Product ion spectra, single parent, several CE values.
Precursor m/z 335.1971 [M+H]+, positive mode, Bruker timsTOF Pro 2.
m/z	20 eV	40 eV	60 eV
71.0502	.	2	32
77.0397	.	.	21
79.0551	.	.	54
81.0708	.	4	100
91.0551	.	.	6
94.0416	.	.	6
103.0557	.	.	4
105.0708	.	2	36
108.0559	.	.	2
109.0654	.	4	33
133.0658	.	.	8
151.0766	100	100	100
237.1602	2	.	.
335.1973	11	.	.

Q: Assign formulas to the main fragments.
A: 151.0766 C9H11O2+; 109.0654 C7H9O+; 105.0708 C8H9+; 81.0708 C6H9+; 79.0551 C6H7+; 77.0397 C6H5+; 71.0502 C4H7O+
Q: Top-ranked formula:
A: C18H26N2O4
Q: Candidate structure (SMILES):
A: Cc1oc(C(C)C)cc1C(=O)N1CCN(C(=O)C2CCCO2)CC1
